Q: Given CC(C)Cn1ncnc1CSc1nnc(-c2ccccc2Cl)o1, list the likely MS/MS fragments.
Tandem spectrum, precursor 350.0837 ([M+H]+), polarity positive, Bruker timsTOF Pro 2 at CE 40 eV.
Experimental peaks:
70.0409 29 C2H4N3+
83.0487 157
84.0563 188 C3H6N3+
114.0126 999 C3H4N3S+
157.0186 250
170.0753 140 C7H12N3S+
181.0169 34 C8H6ClN2O+
213.0810 22
262.0487 22
CCS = 183.8
